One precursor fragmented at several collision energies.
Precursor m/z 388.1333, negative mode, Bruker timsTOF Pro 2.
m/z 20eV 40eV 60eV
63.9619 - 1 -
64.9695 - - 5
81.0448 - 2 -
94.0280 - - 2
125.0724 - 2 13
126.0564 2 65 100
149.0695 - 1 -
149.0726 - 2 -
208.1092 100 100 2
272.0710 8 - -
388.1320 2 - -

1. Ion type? [M-H]-
2. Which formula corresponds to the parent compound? C19H23N3O4S
3. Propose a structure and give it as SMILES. O=S(=O)(NCC1CCC(c2nc(C3CC3)no2)O1)C1Cc2ccccc2C1
4. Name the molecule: N-{[(2R,5S)-5-(3-cyclopropyl-1,2,4-oxadiazol-5-yl)oxolan-2-yl]methyl}-2,3-dihydro-1H-indene-2-sulfonamide
